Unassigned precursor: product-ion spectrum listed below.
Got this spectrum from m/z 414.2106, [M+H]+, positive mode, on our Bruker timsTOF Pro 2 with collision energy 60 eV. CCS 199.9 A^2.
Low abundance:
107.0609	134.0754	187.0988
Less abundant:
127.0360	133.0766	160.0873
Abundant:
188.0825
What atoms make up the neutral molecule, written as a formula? C22H25F2N5O
Compound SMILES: Cc1cc(C)n2nc(C)c(C(=O)NC3CCN(Cc4ccc(F)c(F)c4)CC3)c2n1
